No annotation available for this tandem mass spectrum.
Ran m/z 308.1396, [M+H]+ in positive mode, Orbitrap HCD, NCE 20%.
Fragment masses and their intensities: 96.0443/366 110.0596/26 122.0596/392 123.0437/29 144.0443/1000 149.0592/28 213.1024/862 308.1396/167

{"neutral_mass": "307.1321", "formula": "C18H17N3O2", "smiles": "O=C(c1cc2ccccn2c1)N1CCC(Oc2ccncc2)C1"}
